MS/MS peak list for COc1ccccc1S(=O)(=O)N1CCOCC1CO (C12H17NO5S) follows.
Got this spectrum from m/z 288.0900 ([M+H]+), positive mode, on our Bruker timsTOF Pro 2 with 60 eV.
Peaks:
Small peaks: m/z 79.056 [C6H7+]
Mid-size peaks: m/z 86.061 [C4H8NO+]; 92.027 [C6H4O+]
Big peaks: m/z 77.040 [C6H5+]
